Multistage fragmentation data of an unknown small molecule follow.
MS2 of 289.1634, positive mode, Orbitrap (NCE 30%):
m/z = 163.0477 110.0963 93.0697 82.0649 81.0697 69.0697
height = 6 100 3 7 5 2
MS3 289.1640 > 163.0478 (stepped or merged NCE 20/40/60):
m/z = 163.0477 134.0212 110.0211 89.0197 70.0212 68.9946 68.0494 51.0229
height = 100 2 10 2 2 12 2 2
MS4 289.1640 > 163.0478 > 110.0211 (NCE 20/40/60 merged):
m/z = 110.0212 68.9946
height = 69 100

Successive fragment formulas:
C13H20F3N4+ -(C7H14N2)-> C6H6F3N2+ -(C3H3N)-> C3H3F3N+
Adduct	[M+H]+
Formula	C13H19F3N4
Smiles	Cn1nc(C(F)(F)F)cc1CNC1CCNC12CCC2
